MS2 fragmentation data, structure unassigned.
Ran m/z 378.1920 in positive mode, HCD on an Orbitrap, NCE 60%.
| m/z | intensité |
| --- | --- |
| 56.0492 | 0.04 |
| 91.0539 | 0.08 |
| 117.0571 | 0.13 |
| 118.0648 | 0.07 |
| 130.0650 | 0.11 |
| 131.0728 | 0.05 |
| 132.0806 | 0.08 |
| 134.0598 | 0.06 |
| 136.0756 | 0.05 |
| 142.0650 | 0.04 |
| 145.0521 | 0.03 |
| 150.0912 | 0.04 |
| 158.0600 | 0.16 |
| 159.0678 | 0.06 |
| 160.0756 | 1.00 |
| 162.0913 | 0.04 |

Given [M+H]+, one obtains M = 378.1920 - 1.0073 = 377.1847 Da.
Candidate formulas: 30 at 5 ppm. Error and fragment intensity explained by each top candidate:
C21H31NOS2 0.0 ppm, 100%
C21H23N5O2 -1.2 ppm, 100%
C12H25FN9O2P -1.5 ppm, 100%
C20H27NO6 +2.3 ppm, 100%
C18H24FN5O3 -4.2 ppm, 100%
Tie-break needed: C21H23N5O2 = C20H27NO6 on fragment coverage. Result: C21H23N5O2 (-1.2 ppm, RDBE 13).
Main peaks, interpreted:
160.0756 C10H10NO+, loss of C11H14N4O
158.0600 C10H8NO+, loss of C11H16N4O
132.0806 C9H10N+, loss of C12H14N4O2
130.0650 C9H8N+, loss of C12H16N4O2
118.0648 C8H8N+, loss of C13H16N4O2
117.0571 C8H7N+, loss of C13H17N4O2
91.0539 C7H7+, loss of C14H17N5O2
Which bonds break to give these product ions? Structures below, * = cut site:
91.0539 *c1ccc(C)cc1
Result: 1-(3-methoxyphenyl)-4-[1-(4-methylphenyl)-1H-1,2,3-triazole-4-carbonyl]piperazine | C21H23N5O2 | COc1cccc(N2CCN(C(=O)c3cn(-c4ccc(C)cc4)nn3)CC2)c1
